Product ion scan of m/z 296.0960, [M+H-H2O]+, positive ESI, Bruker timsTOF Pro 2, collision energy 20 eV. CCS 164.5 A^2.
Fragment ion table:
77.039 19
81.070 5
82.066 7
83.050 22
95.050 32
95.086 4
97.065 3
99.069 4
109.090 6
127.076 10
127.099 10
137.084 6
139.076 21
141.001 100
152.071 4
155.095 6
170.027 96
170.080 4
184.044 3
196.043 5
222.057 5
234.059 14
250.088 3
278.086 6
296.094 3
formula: C14H19NO5S
smiles: O=C(O)C(CNS(=O)(=O)c1ccccc1)C1CCOCC1
